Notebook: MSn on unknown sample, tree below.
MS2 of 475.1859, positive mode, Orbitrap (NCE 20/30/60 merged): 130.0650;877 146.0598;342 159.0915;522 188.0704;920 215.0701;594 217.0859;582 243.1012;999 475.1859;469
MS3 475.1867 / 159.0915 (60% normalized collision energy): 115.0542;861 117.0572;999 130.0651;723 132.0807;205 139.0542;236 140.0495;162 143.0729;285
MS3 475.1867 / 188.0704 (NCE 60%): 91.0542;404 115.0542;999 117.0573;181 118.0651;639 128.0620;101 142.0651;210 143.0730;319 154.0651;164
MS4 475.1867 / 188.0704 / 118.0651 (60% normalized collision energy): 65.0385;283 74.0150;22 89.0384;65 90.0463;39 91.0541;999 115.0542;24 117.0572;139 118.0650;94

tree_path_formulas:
C27H27N2O6+, minus C17H16O6 gives C10H11N2+
C27H27N2O6+, minus C16H17NO4 gives C11H10NO2+, minus C3H2O2 gives C8H8N+
Q: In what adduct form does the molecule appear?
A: [M+H]+
Q: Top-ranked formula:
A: C27H26N2O6
Q: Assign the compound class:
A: Organic acids and derivatives / Carboxylic acids and derivatives
Q: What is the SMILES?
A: Cc1cc(OC(C)C(=O)NC(Cc2c[nH]c3ccccc23)C(=O)O)c2c3c(c(=O)oc2c1)CCC3
Q: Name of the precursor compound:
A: EiM07-17202
